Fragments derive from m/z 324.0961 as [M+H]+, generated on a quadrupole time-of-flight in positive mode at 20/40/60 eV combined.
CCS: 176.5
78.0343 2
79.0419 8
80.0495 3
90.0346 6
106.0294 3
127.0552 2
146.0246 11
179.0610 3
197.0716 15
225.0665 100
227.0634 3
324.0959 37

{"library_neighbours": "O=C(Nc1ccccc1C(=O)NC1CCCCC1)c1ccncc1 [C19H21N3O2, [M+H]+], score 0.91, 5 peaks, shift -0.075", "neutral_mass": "323.0882", "formula": "C15H12F3N3O2", "smiles": "O=C(Nc1ccccc1C(=O)NCC(F)(F)F)c1ccncc1"}
